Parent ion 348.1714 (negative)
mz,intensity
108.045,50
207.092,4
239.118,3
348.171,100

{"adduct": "[M-H]-", "candidate_formulas": "C18H27ClF3N (+0.8 ppm), C21H23N3O2 (-1.0 ppm), C12H25FN7O2P (-1.3 ppm), C14H23N9S (-3.0 ppm); 19 CHNOPSFCl formulas within 5 ppm", "formula": "C21H23N3O2", "fragments": "239.118 C15H15N2O-, 207.092 C14H11N2-, 108.045 C6H6NO-", "rdbe": "12", "smiles": "Cc1cc(OCC2CCN(C(=O)c3cc4ccccc4[nH]3)CC2)ccn1", "instrument": "Orbitrap ID-X", "collision_energy": "20% (normalized)"}
